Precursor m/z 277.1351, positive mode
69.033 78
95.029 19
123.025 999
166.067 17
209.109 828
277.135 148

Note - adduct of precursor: [M+H]+. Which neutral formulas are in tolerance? C15H17FN2O2 (+1.5 ppm), C14H22ClFO2 (-5.1 ppm), C15H20N2OS (-6.6 ppm); 18 CHNOPSFCl formulas within 10 ppm. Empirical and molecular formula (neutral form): C15H17FN2O2. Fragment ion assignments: 209.109 C11H14FN2O+; 123.025 C7H4FO+; 69.033 C4H5O+. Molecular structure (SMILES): C1CN(C(=O)C2CC2)CCN1C(=O)c1ccc(F)cc1. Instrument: Bruker timsTOF Pro 2. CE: 20 eV. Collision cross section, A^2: 165.6.
